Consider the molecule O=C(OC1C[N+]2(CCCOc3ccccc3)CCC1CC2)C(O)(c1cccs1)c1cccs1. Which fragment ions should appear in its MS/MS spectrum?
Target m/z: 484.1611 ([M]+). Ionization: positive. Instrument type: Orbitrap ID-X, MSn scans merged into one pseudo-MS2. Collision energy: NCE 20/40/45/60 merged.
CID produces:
(44.0496, 6),(79.0542, 9),(95.0492, 6),(96.0808, 25),(98.0965, 6),(107.0492, 31),(110.9900, 6),(112.0757, 6),(122.0965, 6),(124.1121, 16),(128.1070, 8),(135.0805, 15),(140.1070, 82),(216.1387, 30),(262.1806, 100),(484.1607, 14)
